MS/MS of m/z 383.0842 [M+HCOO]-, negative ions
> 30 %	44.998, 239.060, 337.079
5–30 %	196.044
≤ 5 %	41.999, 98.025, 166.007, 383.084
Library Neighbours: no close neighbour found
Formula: C16H19ClN2O2S
Smiles: CC(O)(CNC(=O)NCc1ccc(Cl)cc1)Cc1ccsc1
Instrument: Orbitrap ID-X
Collision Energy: NCE 20
